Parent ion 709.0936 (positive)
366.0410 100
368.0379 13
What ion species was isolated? [2M+Na]+
Neutral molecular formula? C15H15F2NO2S2
Instrument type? Bruker timsTOF Pro 2
CE: 20 eV
Collision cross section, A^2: 241.7
